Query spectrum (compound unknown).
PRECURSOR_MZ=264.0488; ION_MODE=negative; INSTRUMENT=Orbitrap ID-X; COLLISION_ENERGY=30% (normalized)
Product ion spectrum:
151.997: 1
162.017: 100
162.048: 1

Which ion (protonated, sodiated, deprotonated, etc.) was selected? [M-H]-. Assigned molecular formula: C10H10F3NO4. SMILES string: C(n1cc(C(F)(F)F)ccc1=O)C(C)(O)C(=O)O.
